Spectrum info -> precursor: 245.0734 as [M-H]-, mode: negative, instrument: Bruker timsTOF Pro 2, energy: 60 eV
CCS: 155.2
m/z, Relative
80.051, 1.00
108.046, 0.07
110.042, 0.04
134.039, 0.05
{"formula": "C13H11FN2O2", "fragments": "110.042 C6H5FN-, 108.046 C6H6NO-, 80.051 C5H6N-", "groups": "amide, benzene ring, pyridine, aryl fluoride", "smiles": "Cn1ccc(C(=O)Nc2ccc(F)cc2)cc1=O", "name": "N-(4-fluorophenyl)-1-methyl-2-oxo-1,2-dihydropyridine-4-carboxamide"}
